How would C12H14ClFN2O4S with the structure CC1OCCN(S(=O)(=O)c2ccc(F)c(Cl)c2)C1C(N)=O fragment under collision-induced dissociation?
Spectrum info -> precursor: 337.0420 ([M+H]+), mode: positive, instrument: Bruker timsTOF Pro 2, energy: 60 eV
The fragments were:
    98.061,100 = C5H8NO+
    128.991,65
    108.985,24
    100.077,17 = C5H10NO+
    156.997,16
    99.069,6 = C5H9NO+
    70.065,4 = C4H8N+
